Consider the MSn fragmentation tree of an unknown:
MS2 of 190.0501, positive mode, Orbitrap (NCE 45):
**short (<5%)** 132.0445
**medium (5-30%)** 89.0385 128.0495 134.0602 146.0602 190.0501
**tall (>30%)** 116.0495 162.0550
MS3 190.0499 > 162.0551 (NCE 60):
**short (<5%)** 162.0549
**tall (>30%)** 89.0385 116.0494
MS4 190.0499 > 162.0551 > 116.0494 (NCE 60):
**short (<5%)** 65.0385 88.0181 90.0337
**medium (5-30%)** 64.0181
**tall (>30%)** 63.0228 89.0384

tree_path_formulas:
C10H8NO3+ -(CO)-> C9H8NO2+ -(CH2O2)-> C8H6N+
Question: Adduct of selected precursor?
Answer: [M+H]+
Question: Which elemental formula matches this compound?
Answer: C10H7NO3
Question: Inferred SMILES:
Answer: O=C(O)c1ncc2ccccc2c1O
Question: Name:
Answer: 4-hydroxyisoquinoline-3-carboxylic acid
